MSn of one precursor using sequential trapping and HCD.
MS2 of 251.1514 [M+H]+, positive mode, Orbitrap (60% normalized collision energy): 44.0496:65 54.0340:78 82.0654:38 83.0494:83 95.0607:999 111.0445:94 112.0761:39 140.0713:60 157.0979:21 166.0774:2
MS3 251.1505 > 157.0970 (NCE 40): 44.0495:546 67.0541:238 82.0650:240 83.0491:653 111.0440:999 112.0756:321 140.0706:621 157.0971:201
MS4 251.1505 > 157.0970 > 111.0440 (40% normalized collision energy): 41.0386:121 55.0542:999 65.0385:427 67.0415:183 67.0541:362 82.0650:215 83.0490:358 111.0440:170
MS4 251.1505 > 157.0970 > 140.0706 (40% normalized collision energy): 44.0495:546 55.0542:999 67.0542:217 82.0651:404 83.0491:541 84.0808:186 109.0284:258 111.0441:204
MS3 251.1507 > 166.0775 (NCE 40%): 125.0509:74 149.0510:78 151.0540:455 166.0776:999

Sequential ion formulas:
C12H19N4O2+ -(C5H6N2)-> C7H13N2O2+ -(CH6N2)-> C6H7O2+
C12H19N4O2+ -(C5H6N2)-> C7H13N2O2+ -(H3N)-> C7H10NO2+
Q: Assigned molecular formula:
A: C12H18N4O2
Q: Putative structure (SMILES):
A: Cc1[nH]cnc1CNC(=O)C12CNCC1COC2
Q: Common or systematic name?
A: rac-(3aR,6aR)-N-[(5-methyl-1H-imidazol-4-yl)methyl]-hexahydro-1H-furo[3,4-c]pyrrole-3a-carboxamide
